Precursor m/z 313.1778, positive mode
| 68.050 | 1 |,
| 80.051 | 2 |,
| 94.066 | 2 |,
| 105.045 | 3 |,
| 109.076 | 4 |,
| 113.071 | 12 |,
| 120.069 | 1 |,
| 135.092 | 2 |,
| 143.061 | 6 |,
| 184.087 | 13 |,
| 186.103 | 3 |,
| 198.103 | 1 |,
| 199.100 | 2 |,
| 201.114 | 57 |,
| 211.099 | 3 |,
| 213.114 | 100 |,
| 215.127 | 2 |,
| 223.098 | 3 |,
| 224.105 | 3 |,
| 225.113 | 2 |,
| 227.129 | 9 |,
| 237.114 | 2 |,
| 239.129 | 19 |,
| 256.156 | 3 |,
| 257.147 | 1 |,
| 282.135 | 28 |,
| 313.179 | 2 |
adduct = [M+H]+
candidate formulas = C18H23F3O (+1.4 ppm), C16H20N6O (+2.1 ppm), C15H24F4O2 (-2.3 ppm), C14H25N4O2P (-3.2 ppm), C21H22F2 (+5.0 ppm); 31 CHNOPSFCl formulas within 10 ppm
formula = C16H20N6O
neutral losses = CH5N (methylamine) to 282.135
groups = urea, pyridine, pyrimidine
smiles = CNC(=O)NC1CN(c2nc(-c3ccncc3)nc(C)c2C)C1
name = 1-{1-[5,6-dimethyl-2-(pyridin-4-yl)pyrimidin-4-yl]azetidin-3-yl}-3-methylurea
instrument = Bruker timsTOF Pro 2
collision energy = 40 eV
ccs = 179.0
